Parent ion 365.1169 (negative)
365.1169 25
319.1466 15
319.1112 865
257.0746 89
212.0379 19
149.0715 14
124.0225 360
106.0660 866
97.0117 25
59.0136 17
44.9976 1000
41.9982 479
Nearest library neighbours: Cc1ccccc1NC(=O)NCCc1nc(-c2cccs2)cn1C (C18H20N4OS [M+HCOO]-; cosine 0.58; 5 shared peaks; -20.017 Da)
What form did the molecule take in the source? [M+HCOO]-
Which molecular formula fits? C16H20N2O3S
Candidate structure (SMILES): Cc1ccccc1NC(=O)NCC(OCCO)c1cccs1
Instrument: Orbitrap ID-X, MSn scans merged into one pseudo-MS2
CE: stepped or merged NCE 15/20/40/60
